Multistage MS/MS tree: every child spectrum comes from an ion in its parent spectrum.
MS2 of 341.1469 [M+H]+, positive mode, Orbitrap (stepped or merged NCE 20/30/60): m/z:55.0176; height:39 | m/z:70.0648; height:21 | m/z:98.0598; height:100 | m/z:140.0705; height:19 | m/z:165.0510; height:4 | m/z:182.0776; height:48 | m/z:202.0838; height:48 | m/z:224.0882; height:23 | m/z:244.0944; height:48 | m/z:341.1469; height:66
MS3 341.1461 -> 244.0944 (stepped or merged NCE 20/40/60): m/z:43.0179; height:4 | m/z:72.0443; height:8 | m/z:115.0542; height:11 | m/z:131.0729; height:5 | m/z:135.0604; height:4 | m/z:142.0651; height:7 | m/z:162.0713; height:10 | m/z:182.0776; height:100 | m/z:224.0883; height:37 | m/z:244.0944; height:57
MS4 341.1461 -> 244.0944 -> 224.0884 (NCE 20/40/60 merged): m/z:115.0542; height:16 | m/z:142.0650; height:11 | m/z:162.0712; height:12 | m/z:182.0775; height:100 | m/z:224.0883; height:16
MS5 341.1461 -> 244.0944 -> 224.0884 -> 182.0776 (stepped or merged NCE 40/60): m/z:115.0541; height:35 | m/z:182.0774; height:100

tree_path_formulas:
C17H20F3N2O2+ -(C5H7NO)-> C12H13F3NO+ -(FH)-> C12H12F2NO+ -(C2H2O)-> C10H10F2N+
Q: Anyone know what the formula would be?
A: C17H19F3N2O2
Q: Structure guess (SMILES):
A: O=C1CCCC(CC(=O)N2CCc3cccc(C(F)(F)F)c3C2)N1
